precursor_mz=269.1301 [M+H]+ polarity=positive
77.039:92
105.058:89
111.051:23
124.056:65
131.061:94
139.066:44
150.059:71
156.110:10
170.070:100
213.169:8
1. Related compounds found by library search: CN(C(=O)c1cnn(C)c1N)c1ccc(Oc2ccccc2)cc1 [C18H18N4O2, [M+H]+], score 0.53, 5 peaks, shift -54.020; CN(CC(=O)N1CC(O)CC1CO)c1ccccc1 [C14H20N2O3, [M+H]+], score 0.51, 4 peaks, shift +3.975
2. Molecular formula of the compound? C13H17FN2O3
3. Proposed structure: CCC(Nc1ccc(F)c(NC(C)=O)c1)C(=O)OC
4. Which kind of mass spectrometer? Bruker timsTOF Pro 2
5. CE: 60 eV
6. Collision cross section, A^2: 160.8
